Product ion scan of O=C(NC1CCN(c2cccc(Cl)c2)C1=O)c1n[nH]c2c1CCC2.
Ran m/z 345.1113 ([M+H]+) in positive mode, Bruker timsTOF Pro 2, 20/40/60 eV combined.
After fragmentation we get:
picco 135.0557 int. 100 [C7H7N2O+], picco 345.1120 int. 27 [C17H18ClN4O2+], picco 194.0372 int. 25 [C10H9ClNO+], picco 327.1013 int. 21 [C17H16ClN4O+], picco 140.0266 int. 6 [C7H7ClN+], picco 77.0392 int. 6 [C6H5+], picco 166.0422 int. 5 [C9H9ClN+], picco 134.0716 int. 4 [C7H8N3+], picco 138.0107 int. 4 [C7H5ClN+], picco 299.1064 int. 3 [C16H16ClN4+], picco 130.0656 int. 3 [C9H8N+], picco 131.0731 int. 3 [C9H9N+]
